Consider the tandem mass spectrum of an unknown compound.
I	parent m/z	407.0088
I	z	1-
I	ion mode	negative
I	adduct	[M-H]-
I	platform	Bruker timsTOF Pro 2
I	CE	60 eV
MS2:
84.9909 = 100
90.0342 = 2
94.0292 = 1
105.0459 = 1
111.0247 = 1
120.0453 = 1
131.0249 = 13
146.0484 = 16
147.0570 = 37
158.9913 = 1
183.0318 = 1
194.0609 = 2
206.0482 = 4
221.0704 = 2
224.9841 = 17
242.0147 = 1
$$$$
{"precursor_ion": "C15H11ClF3N2O4S-", "formula": "C15H12ClF3N2O4S", "groups": "amide; aniline nitrogen; sulfonamide; benzene ring; trifluoromethyl; aryl chloride", "smiles": "CC(=O)Nc1ccc(NS(=O)(=O)c2cccc(OC(F)(F)F)c2)cc1Cl"}
